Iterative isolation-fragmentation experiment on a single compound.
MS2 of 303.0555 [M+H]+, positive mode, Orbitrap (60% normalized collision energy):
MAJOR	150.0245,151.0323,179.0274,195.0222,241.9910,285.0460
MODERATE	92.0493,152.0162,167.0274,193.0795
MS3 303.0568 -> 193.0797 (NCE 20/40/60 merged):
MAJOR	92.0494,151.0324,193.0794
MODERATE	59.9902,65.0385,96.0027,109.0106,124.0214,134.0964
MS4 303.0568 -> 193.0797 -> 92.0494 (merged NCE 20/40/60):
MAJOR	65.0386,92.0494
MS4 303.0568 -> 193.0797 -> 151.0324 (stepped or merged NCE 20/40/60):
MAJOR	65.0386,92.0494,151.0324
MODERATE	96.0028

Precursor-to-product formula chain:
C11H16N2O4PS+ -(CH3O4P)-> C10H13N2S+ -(C3H6)-> C7H7N2S+
1. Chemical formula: C11H15N2O4PS
2. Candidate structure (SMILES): CC(C)Cc1sc(N)nc1-c1ccc(P(=O)(O)O)o1
